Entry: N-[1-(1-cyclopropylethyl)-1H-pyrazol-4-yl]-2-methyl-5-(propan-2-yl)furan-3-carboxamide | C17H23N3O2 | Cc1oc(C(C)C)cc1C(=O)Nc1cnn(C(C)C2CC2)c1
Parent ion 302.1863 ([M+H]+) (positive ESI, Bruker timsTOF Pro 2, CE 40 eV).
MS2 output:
strong (>30%): 151.0756 [C9H11O2+]
medium (5-30%): 109.0286 [C6H5O2+] 234.1240 [C12H16N3O2+]
weak (<5%): 69.0704 [C5H9+] 81.0704 [C6H9+] 109.0652 [C7H9O+] 125.0959 [C8H13O+] 192.0772 [C9H10N3O2+]
Collision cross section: 185.2
